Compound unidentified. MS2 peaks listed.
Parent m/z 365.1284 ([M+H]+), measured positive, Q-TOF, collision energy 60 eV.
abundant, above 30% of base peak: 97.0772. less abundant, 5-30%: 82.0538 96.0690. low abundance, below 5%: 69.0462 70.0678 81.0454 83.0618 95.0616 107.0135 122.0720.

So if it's [M+H]+, the molecule itself is 365.1284 - 1.0073 = 364.1211 Da.
How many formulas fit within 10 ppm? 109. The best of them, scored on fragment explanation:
C24H16N2O2 -0.1 ppm, 99%
C16H20N4O4S +1.6 ppm, 99%
C19H17ClN6 +2.2 ppm, 99%
C18H22Cl2N4 -2.8 ppm, 99%
No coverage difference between C16H20N4O4S and C24H16N2O2 was observed; formula = C16H20N4O4S (+1.6 ppm, RDBE 9).
Subformula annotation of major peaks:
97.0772 C5H9N2+, loss of C11H12N2O4S
96.0690 C5H8N2+, loss of C11H13N2O4S
83.0618 C4H7N2+, loss of C12H14N2O4S
82.0538 C4H6N2+, loss of C12H15N2O4S
69.0462 C3H5N2+, loss of C13H16N2O4S
Assigned: 4-(2,3-dihydro-1,4-benzodioxine-5-sulfonyl)-2-(1H-imidazol-2-yl)-1-methylpiperazine / C16H20N4O4S / CN1CCN(S(=O)(=O)c2cccc3c2OCCO3)CC1c1ncc[nH]1
